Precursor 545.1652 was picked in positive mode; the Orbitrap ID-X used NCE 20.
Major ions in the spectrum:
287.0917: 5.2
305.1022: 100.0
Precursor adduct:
[M+H-2H2O]+
Candidate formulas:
C27H32O14 (-0.3 ppm), C23H34ClFN4O8S (+3.6 ppm), C30H38Cl2O5S (-4.6 ppm), C27H32ClF2N4O4P (-4.7 ppm), C21H40Cl2FN4O5PS (-4.8 ppm); 380 CHNOPSFCl formulas within 5 ppm
Molecular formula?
C27H32O14
What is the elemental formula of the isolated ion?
C27H29O12+
How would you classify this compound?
Flavonoid glycosides
To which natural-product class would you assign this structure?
Shikimates and Phenylpropanoids > Flavonoids
Which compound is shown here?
Naringenin-7-O-rutinoside
In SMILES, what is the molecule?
CC1OC(OCC2OC(Oc3cc(O)c4c(c3)OC(c3ccc(O)cc3)CC4=O)C(O)C(O)C2O)C(O)C(O)C1O
